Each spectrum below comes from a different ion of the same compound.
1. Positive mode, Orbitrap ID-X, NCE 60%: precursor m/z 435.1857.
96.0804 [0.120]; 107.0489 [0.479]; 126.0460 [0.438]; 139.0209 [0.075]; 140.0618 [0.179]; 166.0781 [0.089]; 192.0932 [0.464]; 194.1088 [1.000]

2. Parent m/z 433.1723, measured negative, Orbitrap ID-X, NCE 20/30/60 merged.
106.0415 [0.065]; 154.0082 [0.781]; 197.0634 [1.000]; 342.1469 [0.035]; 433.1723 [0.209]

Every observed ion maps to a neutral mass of 434.1784 from 435.1857 as [M+H]+; 434.1796 from 433.1723 as [M-H]-.
formula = C21H27FN4O3S
fragments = from the [M+H]+ precursor, 194.1088 C10H13FN3+, 192.0932 C10H11FN3+, 140.0618 C6H7FN3+, 126.0460 C5H5FN3+, 107.0489 C7H7O+
smiles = c1(S(=O)(=O)C(C)C)ccc(CC(=O)NCC2CCN(c3ncc(F)cn3)CC2)cc1
